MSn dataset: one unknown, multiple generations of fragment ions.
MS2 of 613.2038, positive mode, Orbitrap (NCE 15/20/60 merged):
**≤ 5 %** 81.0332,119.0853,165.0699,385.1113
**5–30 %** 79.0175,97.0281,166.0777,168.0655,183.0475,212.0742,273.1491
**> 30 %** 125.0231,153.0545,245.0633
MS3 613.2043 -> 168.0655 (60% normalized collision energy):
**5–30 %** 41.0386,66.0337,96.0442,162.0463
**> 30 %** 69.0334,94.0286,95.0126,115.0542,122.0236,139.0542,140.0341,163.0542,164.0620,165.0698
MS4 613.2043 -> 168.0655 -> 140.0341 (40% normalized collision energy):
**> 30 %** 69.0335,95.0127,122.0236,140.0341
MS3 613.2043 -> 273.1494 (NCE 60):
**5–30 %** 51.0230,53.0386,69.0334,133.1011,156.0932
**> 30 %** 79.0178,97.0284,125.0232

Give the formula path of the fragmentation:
C31H37N2O7S2+ -(C23H27NO4S2)-> C8H10NO3+ -(C2H4)-> C6H6NO3+
{"adduct": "[M+NH4]+", "formula": "C31H33NO7S2", "class": "Benzene and substituted derivatives / Biphenyls and derivatives", "smiles": "CCOC(=O)c1ccc(CN(Cc2ccc(-c3cccc(S(C)(=O)=O)c3)cc2)S(=O)(=O)c2c(C)cc(C)cc2C)o1"}
